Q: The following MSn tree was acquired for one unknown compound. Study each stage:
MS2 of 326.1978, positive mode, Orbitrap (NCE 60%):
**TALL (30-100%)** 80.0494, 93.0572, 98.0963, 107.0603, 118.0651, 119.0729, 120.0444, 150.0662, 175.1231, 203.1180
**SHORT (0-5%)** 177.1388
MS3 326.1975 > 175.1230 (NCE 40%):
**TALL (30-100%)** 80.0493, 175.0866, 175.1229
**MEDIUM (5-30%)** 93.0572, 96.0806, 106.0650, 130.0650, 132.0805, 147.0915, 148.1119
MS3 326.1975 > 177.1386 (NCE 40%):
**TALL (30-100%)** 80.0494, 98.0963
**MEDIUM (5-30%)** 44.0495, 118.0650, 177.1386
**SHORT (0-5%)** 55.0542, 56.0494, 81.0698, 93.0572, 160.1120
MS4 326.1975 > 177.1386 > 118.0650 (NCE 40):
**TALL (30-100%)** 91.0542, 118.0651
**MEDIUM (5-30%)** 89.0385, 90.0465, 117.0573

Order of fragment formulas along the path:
C18H24N5O+ -(C7H9N3O)-> C11H15N2+
C18H24N5O+ -(C7H7N3O)-> C11H17N2+ -(C3H9N)-> C8H8N+
1. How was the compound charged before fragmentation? [M+H]+
2. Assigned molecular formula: C18H23N5O
3. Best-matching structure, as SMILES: Cc1nccc(CNC(=O)N2CCCCCC2c2ccncc2)n1
4. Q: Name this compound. N-[(2-methylpyrimidin-4-yl)methyl]-2-(pyridin-4-yl)azepane-1-carboxamide
